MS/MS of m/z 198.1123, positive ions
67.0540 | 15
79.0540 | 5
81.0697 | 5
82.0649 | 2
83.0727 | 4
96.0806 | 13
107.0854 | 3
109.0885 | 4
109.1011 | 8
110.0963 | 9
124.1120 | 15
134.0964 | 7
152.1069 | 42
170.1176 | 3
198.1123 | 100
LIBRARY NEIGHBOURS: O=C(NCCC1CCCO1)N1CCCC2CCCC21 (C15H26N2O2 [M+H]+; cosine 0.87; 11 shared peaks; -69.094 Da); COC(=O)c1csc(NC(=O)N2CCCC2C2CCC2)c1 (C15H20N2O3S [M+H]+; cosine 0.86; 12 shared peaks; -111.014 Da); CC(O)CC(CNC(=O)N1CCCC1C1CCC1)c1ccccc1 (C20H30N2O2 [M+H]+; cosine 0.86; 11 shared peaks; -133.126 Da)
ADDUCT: [M+H]+
FORMULA: C10H15NO3
FRAGMENTS: 152.1069 C9H14NO+; 134.0964 C9H12N+; 124.1120 C8H14N+; 110.0963 C7H12N+; 109.1011 C8H13+; 96.0806 C6H10N+; 81.0697 C6H9+; 67.0540 C5H7+
RDBE: 4
SMILES: C1CCC2(C(=O)O)CCCCC(=O)N12
INSTRUMENT: Orbitrap ID-X
COLLISION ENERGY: merged NCE 20/45/60
